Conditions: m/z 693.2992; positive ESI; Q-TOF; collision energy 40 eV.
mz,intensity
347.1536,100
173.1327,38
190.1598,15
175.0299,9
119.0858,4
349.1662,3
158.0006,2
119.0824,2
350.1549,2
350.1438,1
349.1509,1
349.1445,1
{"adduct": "[2M+H]+", "formula": "C17H22N4O2S", "precursor_ion": "C34H45N8O4S2+", "smiles": "Cc1ccc(C2(CNC(=O)CSc3n[nH]c(=O)[nH]3)CCC2)cc1C"}
